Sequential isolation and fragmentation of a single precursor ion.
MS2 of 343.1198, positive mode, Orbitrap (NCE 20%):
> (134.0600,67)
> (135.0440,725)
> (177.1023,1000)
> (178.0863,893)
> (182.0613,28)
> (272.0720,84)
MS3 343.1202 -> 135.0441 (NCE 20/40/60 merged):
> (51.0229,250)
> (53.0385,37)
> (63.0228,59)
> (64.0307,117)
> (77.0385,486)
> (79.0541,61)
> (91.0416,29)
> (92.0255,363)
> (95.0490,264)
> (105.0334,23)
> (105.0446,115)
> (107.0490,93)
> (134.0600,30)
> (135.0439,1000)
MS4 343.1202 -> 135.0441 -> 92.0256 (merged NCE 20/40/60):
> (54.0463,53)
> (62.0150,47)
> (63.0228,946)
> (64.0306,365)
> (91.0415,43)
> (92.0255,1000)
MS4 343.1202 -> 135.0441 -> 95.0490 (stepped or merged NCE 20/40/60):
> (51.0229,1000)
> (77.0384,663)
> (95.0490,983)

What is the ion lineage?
C17H16FN4O3+ -(C9H9FN4O)-> C8H7O2+ -(C2H3O)-> C6H4O+
C17H16FN4O3+ -(C9H9FN4O)-> C8H7O2+ -(C2O)-> C6H7O+
- By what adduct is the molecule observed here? [M+H]+
- What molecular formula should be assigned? C17H15FN4O3
- Proposed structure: COc1ccccc1C(=O)NCCn1nnc2ccc(F)cc2c1=O
